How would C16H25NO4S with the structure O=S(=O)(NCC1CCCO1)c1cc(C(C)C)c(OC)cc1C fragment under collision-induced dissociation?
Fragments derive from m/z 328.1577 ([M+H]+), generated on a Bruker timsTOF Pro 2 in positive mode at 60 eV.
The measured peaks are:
<mz_values>77.0386 79.0542 84.0808 91.0544 103.0547 105.0702 115.0548 116.0622 117.0700 119.0854 121.0650 129.0704 131.0859 133.0654 147.0809 148.0888</mz_values>
<intensity_values>195 197 103 1000 182 983 430 452 348 125 90 135 216 578 179 275</intensity_values>
<ion>"C6H5+" "" "C5H10N+" "C7H7+" "C8H7+" "C8H9+" "" "" "C9H9+" "C9H11+" "C8H9O+" "C10H9+" "C10H11+" "" "C10H11O+" "C10H12O+"</ion>
